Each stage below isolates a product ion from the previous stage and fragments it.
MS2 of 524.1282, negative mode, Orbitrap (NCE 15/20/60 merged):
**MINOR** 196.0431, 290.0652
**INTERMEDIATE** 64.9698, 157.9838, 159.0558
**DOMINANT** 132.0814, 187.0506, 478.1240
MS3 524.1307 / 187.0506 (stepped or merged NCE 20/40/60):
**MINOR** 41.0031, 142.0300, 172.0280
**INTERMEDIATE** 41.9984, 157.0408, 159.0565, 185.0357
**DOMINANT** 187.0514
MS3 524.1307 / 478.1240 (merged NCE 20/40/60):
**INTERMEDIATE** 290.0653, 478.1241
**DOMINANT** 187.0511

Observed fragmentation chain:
C26H23FN3O6S-, minus C16H16FNO4S gives C10H7N2O2-
C26H23FN3O6S-, minus CH2O2 gives C25H21FN3O4S-
adduct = [M+HCOO]-
formula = C25H22FN3O4S
smiles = CC1Cc2ccccc2N1S(=O)(=O)c1ccc(F)c(C(=O)Nc2ccc3c(c2)CCC(=O)N3)c1
